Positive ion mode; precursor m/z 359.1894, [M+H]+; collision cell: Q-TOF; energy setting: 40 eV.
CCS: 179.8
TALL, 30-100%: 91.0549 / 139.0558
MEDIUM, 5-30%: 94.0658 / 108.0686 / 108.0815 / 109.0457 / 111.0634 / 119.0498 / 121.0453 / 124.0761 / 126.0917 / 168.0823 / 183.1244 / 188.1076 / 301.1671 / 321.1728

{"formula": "C16H24F2N4O3", "groups": "amide; alcohol; methoxy; pyrrolidine", "smiles": "COC1CN(C(=O)C(F)(F)C2(O)CCCCC2)CC1c1cn(C)nn1"}
